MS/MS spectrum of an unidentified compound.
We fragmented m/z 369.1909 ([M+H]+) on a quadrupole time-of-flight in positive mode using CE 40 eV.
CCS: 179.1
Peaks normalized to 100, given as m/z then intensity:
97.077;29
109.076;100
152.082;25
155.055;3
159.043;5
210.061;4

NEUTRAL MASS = 368.1824
PRECURSOR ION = C18H24F3N4O+
FRAGMENTS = 210.061 C10H8F2N2O+, 159.043 C8H6F3+, 152.082 C7H10N3O+, 109.076 C6H9N2+, 97.077 C5H9N2+
FORMULA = C18H23F3N4O
RDBE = 8
GROUPS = urea; benzene ring; pyrazole; trifluoromethyl
SMILES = Cc1c(CNC(=O)NC(c2ccc(C(F)(F)F)cc2)C(C)C)cnn1C
